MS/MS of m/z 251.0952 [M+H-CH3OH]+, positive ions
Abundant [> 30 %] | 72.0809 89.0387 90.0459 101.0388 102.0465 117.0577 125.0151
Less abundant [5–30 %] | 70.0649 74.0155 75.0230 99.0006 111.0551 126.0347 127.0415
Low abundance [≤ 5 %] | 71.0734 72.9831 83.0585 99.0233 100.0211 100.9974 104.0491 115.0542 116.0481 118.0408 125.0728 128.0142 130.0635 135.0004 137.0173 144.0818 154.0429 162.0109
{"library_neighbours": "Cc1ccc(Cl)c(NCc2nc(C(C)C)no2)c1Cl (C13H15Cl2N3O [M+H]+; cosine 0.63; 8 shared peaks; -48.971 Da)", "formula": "C14H19ClN2O2", "fragments": "125.0151 C7H6Cl+; 117.0577 C8H7N+; 102.0465 C8H6+; 101.0388 C8H5+; 90.0459 C7H6+; 89.0387 C7H5+; 75.0230 C6H3+; 72.0809 C4H10N+", "groups": "methoxy, urea, benzene ring, aryl chloride", "smiles": "COC(CNC(=O)N(C)C1CC1)c1ccc(Cl)cc1", "instrument": "Bruker timsTOF Pro 2", "collision_energy": "60 eV", "ccs": "157.4"}
